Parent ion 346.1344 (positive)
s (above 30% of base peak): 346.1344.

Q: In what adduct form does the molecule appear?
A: [M+H]+
Q: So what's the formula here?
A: C21H16FN3O
Q: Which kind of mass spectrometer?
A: Orbitrap ID-X
Q: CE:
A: 20% (normalized)
